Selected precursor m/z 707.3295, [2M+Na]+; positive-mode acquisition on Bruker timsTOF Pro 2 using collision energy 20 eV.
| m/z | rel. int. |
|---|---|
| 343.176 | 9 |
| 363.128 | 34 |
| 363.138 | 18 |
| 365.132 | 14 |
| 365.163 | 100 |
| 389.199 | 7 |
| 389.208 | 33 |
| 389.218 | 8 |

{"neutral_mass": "342.1692", "formula": "C18H22N4O3"}
